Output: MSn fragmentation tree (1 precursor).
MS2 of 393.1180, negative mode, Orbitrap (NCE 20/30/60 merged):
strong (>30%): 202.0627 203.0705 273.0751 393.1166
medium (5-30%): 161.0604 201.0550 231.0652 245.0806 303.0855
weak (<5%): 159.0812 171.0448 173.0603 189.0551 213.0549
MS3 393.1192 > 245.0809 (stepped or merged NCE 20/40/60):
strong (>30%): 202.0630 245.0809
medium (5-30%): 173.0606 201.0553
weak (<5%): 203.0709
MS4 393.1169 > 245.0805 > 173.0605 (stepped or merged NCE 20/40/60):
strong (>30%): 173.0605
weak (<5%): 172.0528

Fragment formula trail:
C19H21O9- -(C5H8O5)-> C14H13O4- -(C3H4O2)-> C11H9O2-
What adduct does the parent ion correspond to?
[M-H]-
Neutral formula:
C19H22O9
Biosynthesis-based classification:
Polyketides > Chromanes
Give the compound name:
Aloeresin B
Best-matching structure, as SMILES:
CC(=O)Cc1cc(=O)c2c(C)cc(O)c(C3OC(CO)C(O)C(O)C3O)c2o1
In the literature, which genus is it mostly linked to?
Aloe
